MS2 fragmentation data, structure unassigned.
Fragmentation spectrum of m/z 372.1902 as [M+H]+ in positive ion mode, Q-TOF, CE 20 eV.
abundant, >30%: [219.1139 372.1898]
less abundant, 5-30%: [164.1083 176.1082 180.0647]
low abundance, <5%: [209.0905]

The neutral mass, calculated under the [M+H]+ assumption, is 372.1902 - 1.0073 = 371.1829 Da.
Candidates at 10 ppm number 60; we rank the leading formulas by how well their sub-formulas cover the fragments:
C13H22FN9O3 -0.1 ppm, 100%
C18H24F3N3O2 +2.3 ppm, 100%
C16H21N9O2 +3.0 ppm, 100%
C20H25N3O4 -4.3 ppm, 100%
C15H25N5O6 +6.6 ppm, 100%
Candidates C18H24F3N3O2 and C16H21N9O2 explain the spectrum equally; C18H24F3N3O2 is correct (+2.3 ppm, RDBE 7).
Fragment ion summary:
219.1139 C12H15N2O2+, loss of C6H10F3N
180.0647 C7H9F3NO+, loss of C11H16N2O
Candidate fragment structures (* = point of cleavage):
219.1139 *C(=O)NCc1ccccc1N1CCOCC1
180.0647 *C(=O)N1CCCC(C(F)(F)F)C1
Answer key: N-{[2-(morpholin-4-yl)phenyl]methyl}-3-(trifluoromethyl)piperidine-1-carboxamide (C18H24F3N3O2); SMILES O=C(NCc1ccccc1N1CCOCC1)N1CCCC(C(F)(F)F)C1
